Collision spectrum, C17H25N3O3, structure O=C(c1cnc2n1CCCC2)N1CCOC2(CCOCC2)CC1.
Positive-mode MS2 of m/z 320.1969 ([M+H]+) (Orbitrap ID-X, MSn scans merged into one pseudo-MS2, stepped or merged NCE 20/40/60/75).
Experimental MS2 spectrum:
320.1971 100
167.0816 49
123.0916 42
149.0710 39
290.1868 14
81.0447 13
122.0838 12
125.0345 12
56.0495 11
52.0182 10
82.0525 10
100.0393 8
